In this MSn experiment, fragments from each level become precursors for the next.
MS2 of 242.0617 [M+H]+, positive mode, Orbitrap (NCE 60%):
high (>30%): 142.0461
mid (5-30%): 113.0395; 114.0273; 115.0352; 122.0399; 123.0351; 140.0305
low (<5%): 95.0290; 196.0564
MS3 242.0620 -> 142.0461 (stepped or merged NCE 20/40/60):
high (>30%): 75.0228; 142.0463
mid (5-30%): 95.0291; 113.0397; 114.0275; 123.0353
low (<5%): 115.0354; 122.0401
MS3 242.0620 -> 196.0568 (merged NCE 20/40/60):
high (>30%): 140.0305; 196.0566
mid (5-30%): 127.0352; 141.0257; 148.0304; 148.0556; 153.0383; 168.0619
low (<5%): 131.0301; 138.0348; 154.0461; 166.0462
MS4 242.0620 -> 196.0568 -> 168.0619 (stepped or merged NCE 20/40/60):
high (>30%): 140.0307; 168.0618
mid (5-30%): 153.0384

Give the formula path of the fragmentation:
C11H10F2NO3+ -(C4H4O3)-> C7H6F2N+
C11H10F2NO3+ -(CH2O2)-> C10H8F2NO+ -(CO)-> C9H8F2N+
FORMULA: C11H9F2NO3
SMILES: O=C(O)C1CC(=O)N(c2ccc(F)cc2F)C1
NAME: 1-(2,4-difluorophenyl)-5-oxopyrrolidine-3-carboxylic acid
